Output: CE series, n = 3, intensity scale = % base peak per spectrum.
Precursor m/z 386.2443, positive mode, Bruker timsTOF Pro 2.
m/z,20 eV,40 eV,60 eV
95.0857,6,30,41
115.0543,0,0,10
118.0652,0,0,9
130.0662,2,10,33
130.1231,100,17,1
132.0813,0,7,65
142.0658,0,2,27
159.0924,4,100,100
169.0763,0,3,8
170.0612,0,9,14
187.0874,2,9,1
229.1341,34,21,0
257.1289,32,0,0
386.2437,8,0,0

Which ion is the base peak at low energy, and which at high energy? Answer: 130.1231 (C7H16NO+) and 159.0924 (C10H11N2+), respectively.
ADDUCT: [M+H]+
FRAGMENTS: 257.1289 C15H17N2O2+; 229.1341 C14H17N2O+; 170.0612 C11H8NO+; 159.0924 C10H11N2+; 142.0658 C10H8N+; 132.0813 C9H10N+; 130.1231 C7H16NO+; 130.0662 C9H8N+
FORMULA: C22H31N3O3
SMILES: CC(C)C(=O)NC(Cc1c[nH]c2ccccc12)C(=O)NC1CCCC1CCO
NAME: N-[2-(2-hydroxyethyl)cyclopentyl]-3-(1H-indol-3-yl)-2-(2-methylpropanamido)propanamide
